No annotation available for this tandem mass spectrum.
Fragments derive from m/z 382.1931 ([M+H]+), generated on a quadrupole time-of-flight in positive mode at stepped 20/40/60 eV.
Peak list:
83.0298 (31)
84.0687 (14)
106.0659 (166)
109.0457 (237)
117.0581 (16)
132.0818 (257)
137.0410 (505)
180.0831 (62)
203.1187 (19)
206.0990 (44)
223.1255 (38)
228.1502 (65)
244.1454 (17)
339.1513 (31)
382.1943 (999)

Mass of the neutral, [M+H]+ basis: 382.1931 - 1.0073 = 381.1858 Da
With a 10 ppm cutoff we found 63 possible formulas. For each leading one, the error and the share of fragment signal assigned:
C22H24FN3O2 +1.5 ppm, 100%
C19H25F2N3O3 -1.5 ppm, 100%
C17H25ClFN7 +3.7 ppm, 100%
Fragments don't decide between C22H24FN3O2 and C19H25F2N3O3 here. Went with C22H24FN3O2 (+1.5 ppm, RDBE 12).
Interpreting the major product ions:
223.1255 C12H16FN2O+, loss of C10H9NO
206.0990 C12H13FNO+, loss of C10H12N2O
180.0831 C10H11FNO+, loss of C12H14N2O
137.0410 C8H6FO+, loss of C14H19N3O
109.0457 C7H6F+, loss of C15H19N3O2; fluorobenzyl
So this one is 3-[4-(3-fluoro-4-methylbenzoyl)piperazin-1-yl]-2,3,4,5-tetrahydro-1H-1-benzazepin-2-one, C22H24FN3O2, with SMILES Cc1ccc(C(=O)N2CCN(C3CCc4ccccc4NC3=O)CC2)cc1F.
